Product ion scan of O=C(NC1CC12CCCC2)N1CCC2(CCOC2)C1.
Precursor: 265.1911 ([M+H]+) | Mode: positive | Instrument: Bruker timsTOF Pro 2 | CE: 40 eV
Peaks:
[77.0395,49] [C6H5+]
[79.0547,39] [C6H7+]
[81.0706,100] [C6H9+]
[91.0546,41] [C7H7+]
[93.0705,64] [C7H9+]
[111.0812,89] [C7H11O+]
[126.0560,60] [C6H8NO2+]
[154.0871,67] [C8H12NO2+]
